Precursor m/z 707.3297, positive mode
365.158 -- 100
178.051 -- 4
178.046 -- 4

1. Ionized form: [2M+Na]+
2. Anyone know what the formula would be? C18H22N4O3
3. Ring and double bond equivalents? 10
4. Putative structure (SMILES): Cc1cc(C)c2c(c1)CN(C(=O)c1cn(C3COCC3O)nn1)CC2
5. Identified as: (3S,4R)-4-[4-(5,7-dimethyl-1,2,3,4-tetrahydroisoquinoline-2-carbonyl)-1H-1,2,3-triazol-1-yl]oxolan-3-ol
6. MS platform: Bruker timsTOF Pro 2
7. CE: 60 eV
8. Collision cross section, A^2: 272.6
